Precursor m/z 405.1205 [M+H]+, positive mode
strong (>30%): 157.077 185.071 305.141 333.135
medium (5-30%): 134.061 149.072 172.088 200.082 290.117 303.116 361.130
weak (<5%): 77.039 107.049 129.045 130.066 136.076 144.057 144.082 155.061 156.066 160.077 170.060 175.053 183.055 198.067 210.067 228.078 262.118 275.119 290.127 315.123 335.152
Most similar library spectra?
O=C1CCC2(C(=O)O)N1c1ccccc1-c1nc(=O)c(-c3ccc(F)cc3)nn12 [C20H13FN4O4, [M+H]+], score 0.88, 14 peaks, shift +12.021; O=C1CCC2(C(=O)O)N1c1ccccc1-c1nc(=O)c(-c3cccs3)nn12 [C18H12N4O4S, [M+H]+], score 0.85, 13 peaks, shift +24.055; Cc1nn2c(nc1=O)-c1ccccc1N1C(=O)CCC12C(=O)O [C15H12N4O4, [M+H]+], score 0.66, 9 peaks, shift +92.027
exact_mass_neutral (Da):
404.1121
Anyone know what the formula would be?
C21H16N4O5
Proposed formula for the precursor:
C21H17N4O5+
Determine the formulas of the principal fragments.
361.130 C20H17N4O3+; 333.135 C19H17N4O2+; 305.141 C18H17N4O+; 144.082 C10H10N+; 134.061 C8H8NO+
Determine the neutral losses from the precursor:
CO2 (carbon dioxide) to 361.130
What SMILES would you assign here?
c1(OC)ccc(-c2nn3c(nc2=O)-c2ccccc2N2C(=O)CCC23C(=O)O)cc1
Instrument:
Bruker timsTOF Pro 2
Energy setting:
40 eV
CCS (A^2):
193.1
